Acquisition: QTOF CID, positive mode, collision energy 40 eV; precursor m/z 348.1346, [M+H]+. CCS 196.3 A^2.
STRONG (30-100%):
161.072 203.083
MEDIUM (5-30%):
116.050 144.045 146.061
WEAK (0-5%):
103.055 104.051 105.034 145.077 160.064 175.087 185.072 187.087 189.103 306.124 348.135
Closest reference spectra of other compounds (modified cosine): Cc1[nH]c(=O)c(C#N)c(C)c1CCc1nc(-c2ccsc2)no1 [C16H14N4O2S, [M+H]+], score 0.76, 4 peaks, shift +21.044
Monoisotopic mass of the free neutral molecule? 347.1270
Possible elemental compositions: C20H17N3O3 (+1.0 ppm), C12H21N5O5S (+2.8 ppm), C14H19F2N3O5 (-5.6 ppm); 75 CHNOPSFCl formulas within 10 ppm
Elemental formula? C20H17N3O3
Formula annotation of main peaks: 203.083 C11H11N2O2+, 161.072 C9H9N2O+, 146.061 C9H8NO+, 144.045 C9H6NO+, 116.050 C8H6N+
Structural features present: amide, lactam, benzene ring
Enter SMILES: CN1C(=O)CCc2cc(NC(=O)c3cc(-c4ccccc4)no3)ccc21
